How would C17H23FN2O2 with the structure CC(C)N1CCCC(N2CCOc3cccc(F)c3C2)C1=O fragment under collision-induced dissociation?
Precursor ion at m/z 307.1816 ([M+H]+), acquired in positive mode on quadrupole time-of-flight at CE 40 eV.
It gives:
**Intense, above 30% of base peak** 112.1128 [C7H14N+] / 153.1396 [C9H17N2+] / 220.1141 [C13H15FNO+]
**Moderate, 5-30%** 70.0663 [C4H8N+] / 96.0814 [C6H10N+] / 110.0974 [C7H12N+] / 111.0924 [C6H11N2+] / 112.0765 [C6H10NO+] / 114.1285 [C7H16N+] / 123.0614 [C8H8F+] / 139.0874 / 183.1500 [C10H19N2O+]
